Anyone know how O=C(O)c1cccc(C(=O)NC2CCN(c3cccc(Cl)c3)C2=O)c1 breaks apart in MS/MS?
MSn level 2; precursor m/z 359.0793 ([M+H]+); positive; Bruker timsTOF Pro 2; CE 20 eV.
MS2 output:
>30%: m/z 149.0239, 194.0373, 341.0701, 359.0799
<5%: m/z 121.0284, 313.0751
